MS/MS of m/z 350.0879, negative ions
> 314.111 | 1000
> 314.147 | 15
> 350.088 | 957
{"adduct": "[M+Cl]-", "candidate_formulas": "C9H19F2N5O3S (+2.6 ppm), C14H16F3N3O2 (-3.1 ppm), C9H22N3O7P (-3.3 ppm); 22 CHNOPSFCl formulas within 5 ppm", "formula": "C14H16F3N3O2", "fragments": "314.111 C14H15F3N3O2-", "smiles": "O=C(CNC(=O)c1cccc(C(F)(F)F)c1)NC1CCNC1", "instrument": "Orbitrap ID-X", "collision_energy": "15% (normalized)"}
